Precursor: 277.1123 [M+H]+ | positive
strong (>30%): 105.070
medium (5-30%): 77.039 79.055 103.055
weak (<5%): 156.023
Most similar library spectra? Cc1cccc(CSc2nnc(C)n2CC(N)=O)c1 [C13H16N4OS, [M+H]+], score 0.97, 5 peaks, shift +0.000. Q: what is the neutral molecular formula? C13H16N4OS. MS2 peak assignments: 105.070 C8H9+; 103.055 C8H7+; 79.055 C6H7+; 77.039 C6H5+. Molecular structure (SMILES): Cc1ccccc1CSc1nnc(C)n1CC(N)=O. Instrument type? Bruker timsTOF Pro 2. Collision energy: 40 eV. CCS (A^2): 238.8.
